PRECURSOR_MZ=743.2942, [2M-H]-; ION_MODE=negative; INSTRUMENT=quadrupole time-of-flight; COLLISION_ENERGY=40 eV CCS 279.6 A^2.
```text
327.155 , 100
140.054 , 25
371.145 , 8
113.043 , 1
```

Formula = C20H24N2O3S
Fragments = 140.054 C7H10NS-
Smiles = CC(C)(C)c1ncsc1C(=O)N1CCC(C(=O)O)(c2ccccc2)CC1
